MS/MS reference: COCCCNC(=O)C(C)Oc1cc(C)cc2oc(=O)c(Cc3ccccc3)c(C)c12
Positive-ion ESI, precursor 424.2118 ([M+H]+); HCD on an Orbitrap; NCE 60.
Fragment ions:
#MZ	RA	annotation
55.018	15.9	C3H3O+
56.049	10.1	C3H6N+
57.057	6.5	C3H7N+
58.065	88.5	C3H8N+
71.049	8.1	C4H7O+
74.060	11.4	C3H8NO+
84.044	24.2	C4H6NO+
84.080	16.6	C5H10N+
87.067	9.8	C4H9NO+
91.054	70.9	C7H7+
112.075	68.7	C6H10NO+
113.083	99.5	C6H11NO+
116.106	17.8	C6H14NO+
175.075	15.1	C11H11O2+
203.070	100.0	C12H11O3+
229.086	8.3	C14H13O3+
